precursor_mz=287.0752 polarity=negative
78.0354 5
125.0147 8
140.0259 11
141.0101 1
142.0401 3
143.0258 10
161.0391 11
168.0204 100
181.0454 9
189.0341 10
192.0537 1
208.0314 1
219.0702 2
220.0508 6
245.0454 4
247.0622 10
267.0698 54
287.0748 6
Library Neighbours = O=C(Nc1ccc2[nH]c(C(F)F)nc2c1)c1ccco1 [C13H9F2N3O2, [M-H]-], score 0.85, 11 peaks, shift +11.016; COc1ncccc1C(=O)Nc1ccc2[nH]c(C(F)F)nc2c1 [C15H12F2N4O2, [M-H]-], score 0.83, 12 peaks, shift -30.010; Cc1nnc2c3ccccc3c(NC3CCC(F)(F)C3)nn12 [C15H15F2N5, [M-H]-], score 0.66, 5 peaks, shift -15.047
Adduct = [M-H]-
Neutral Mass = 288.0823
Formula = C14H10F2N4O
Neutral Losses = FH (hydrogen fluoride) to 267.0698
Smiles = [nH]1c(C(F)F)nc2cc(NC(=O)c3cccnc3)ccc12
Instrument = Bruker timsTOF Pro 2
Collision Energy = 40 eV
Ccs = 161.9
